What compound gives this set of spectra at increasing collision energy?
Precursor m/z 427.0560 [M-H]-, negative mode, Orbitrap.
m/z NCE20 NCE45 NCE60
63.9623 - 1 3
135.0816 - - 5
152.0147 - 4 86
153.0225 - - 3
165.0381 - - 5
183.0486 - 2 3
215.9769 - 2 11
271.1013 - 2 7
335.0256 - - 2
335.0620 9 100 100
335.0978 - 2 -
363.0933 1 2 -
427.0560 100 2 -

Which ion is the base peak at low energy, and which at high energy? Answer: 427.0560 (C18H20ClN2O4S2-) and 335.0620 (C16H16ClN2O2S-), respectively.
1. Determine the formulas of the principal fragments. 335.0620 C16H16ClN2O2S-
2. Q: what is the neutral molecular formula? C18H21ClN2O4S2
3. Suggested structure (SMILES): c1(Cl)ccc(NS(=O)(=O)c2c(C)cc(C)cc2C)cc1N1CCCS1(=O)=O
